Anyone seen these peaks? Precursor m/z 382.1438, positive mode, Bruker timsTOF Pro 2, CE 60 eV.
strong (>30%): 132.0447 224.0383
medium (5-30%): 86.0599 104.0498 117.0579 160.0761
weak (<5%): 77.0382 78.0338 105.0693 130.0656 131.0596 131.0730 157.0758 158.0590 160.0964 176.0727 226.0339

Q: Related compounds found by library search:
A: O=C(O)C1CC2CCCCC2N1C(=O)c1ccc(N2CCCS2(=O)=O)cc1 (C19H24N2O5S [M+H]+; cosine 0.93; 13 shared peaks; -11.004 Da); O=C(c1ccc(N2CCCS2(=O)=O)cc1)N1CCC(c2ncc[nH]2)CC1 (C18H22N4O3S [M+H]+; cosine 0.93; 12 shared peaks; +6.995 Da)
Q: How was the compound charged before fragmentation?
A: [M+H]+
Q: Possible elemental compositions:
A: C10H23N9O3S2 (0.0 ppm), C14H25Cl2F4N3 (+0.9 ppm), C17H23N3O5S (+1.8 ppm), C13H23N3O10 (-4.8 ppm), C14H27N3O5S2 (-7.1 ppm); 109 CHNOPSFCl formulas within 10 ppm
Q: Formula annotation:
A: C17H23N3O5S
Q: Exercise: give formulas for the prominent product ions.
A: 224.0383 C10H10NO3S+, 132.0447 C8H6NO+, 104.0498 C7H6N+
Q: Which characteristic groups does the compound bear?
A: amide; aniline nitrogen; sulfonamide; benzene ring
Q: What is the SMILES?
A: CN(C)C(=O)COC1CN(C(=O)c2ccc(N3CCCS3(=O)=O)cc2)C1
